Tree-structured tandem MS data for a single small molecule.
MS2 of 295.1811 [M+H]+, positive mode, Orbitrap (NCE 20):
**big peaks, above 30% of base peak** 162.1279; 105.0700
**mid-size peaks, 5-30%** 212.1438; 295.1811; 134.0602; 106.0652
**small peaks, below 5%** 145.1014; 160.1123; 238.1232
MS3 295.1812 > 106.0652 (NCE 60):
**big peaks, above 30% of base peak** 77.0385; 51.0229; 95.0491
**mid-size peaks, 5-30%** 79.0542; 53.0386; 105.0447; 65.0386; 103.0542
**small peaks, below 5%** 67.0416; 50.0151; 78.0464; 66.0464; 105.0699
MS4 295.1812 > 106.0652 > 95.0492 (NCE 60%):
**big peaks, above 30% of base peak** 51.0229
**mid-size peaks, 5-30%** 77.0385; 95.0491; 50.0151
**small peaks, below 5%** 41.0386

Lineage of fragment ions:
C19H23N2O+ -(C12H15NO)-> C7H8N+
Question: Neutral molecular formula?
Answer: C19H22N2O
Question: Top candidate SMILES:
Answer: Cc1ccccc1CN(C(=O)c1[nH]ccc1C1CC1)C1CC1
